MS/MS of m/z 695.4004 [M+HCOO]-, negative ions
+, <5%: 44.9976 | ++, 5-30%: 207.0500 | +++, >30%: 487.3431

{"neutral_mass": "650.4030", "formula": "C36H58O10", "precursor_ion": "C37H59O12-", "np_class": "Terpenoids / Triterpenoids", "smiles": "CC1CCC2(C(=O)OC3OC(CO)C(O)C(O)C3O)CCC3(C)C(=CCC4C5(C)CCC(O)C(C)(CO)C5CCC43C)C2C1(C)O", "name": "Pedunculoside", "main_genus": "Ilex", "instrument": "Orbitrap ID-X", "collision_energy": "30% (normalized)"}
